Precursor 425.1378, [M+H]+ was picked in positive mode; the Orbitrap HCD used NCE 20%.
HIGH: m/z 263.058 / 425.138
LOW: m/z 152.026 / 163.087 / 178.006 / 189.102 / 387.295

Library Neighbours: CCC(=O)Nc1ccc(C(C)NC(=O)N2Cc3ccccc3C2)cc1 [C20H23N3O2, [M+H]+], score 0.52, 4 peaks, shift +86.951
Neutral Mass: 424.1302
Formula: C22H21ClN4O3
Fragments: 263.058 C13H12ClN2O2+
Groups: amide, benzene ring, furan, pyrazole, aryl chloride
Smiles: Cc1onc(-c2ccccc2Cl)c1C(=O)NCCn1nc(C)c(-c2ccco2)c1C
